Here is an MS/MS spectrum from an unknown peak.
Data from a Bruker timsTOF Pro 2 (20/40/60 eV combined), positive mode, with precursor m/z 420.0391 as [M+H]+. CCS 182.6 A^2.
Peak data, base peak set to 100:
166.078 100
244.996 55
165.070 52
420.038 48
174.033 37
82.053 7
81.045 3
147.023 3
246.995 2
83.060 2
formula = C18H18BrN3O2S
rdbe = 11
groups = sulfonamide; benzene ring; pyrazole; aryl bromide
smiles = CN(C(c1ccccc1)c1ccccc1Br)S(=O)(=O)c1ccnn1C
name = N-[(2-bromophenyl)(phenyl)methyl]-N,1-dimethyl-1H-pyrazole-5-sulfonamide
